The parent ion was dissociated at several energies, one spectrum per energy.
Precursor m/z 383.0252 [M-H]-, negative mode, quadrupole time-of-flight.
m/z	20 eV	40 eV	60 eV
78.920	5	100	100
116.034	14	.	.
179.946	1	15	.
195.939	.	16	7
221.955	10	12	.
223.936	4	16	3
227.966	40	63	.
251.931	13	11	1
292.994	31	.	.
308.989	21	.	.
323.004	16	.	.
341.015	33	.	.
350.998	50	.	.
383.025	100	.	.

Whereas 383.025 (C15H16BrN2O5-) is the most intense fragment under gentle conditions, 78.920 (Br-) prevails under harsh ones.
Fragments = 350.998 C14H12BrN2O4-; 341.015 C13H14BrN2O4-; 323.004 C13H12BrN2O3-; 308.989 C12H10BrN2O3-; 292.994 C12H10BrN2O2-; 251.931 C9H3BrNO3-; 227.966 C8H7BrNO2-; 223.936 C8H3BrNO2-
Formula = C15H17BrN2O5
Smiles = c1c(Br)ccc(C(=O)OC)c1NC(=O)COC1CN(C(C)=O)C1
